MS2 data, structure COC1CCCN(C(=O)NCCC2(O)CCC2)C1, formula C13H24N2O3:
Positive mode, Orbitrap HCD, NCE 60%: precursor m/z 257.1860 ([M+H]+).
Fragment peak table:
High (> 30 %) at m/z 70.0648 [C4H8N+]; 84.0804 [C5H10N+].
Mid (5–30 %) at m/z 42.0337 [C2H4N+]; 55.0540 [C4H7+]; 56.0492 [C3H6N+]; 67.0539 [C5H7+]; 82.0647 [C5H8N+]; 142.0859 [C7H12NO2+].
